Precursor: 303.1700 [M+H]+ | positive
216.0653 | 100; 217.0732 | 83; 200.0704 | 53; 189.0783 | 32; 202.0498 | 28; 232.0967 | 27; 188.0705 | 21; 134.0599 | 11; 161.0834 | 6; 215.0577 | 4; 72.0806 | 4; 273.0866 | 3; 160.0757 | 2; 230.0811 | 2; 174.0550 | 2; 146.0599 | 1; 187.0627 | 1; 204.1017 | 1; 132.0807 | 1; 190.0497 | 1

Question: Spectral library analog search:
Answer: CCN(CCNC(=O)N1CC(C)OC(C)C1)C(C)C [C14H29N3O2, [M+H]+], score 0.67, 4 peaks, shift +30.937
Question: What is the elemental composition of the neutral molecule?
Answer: C17H22N2O3
Question: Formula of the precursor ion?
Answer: C17H23N2O3+
Question: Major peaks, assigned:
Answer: 217.0732 C12H11NO3+; 216.0653 C12H10NO3+; 202.0498 C11H8NO3+; 200.0704 C12H10NO2+; 189.0783 C11H11NO2+
Question: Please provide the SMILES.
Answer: COc1ccc(OC)c2c(=O)c(CN3CCCC3)c(C)[nH]c12
Question: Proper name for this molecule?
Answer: 5,8-dimethoxy-2-methyl-3-(1-pyrrolidinylmethyl)-4-quinolinol
Question: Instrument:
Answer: Orbitrap ID-X
Question: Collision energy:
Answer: NCE 60
